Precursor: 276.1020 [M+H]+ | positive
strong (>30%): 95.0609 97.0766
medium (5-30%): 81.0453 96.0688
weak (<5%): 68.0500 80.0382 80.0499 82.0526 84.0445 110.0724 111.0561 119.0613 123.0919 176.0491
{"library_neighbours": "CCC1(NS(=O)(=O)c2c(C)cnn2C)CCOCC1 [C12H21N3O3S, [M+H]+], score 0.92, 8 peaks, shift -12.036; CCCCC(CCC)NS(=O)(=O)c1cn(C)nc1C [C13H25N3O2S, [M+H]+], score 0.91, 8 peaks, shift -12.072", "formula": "C10H17N3O4S", "fragments": "97.0766 C5H9N2+, 95.0609 C5H7N2+, 81.0453 C4H5N2+", "smiles": "N(C(C(=O)O)C(C)C)S(=O)(=O)c1c(C)cnn1C", "instrument": "Bruker timsTOF Pro 2", "collision_energy": "60 eV", "ccs": "157.2"}
